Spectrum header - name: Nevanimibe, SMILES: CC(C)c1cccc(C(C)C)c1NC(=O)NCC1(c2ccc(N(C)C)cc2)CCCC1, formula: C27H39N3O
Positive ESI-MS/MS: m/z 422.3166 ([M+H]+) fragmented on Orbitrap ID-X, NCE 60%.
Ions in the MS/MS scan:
81.070:15[C6H9+] 98.096:23[C6H12N+] 122.096:5[C8H12N+] 134.096:100[C9H12N+] 160.112:4[C11H14N+] 202.159:8[C14H20N+]
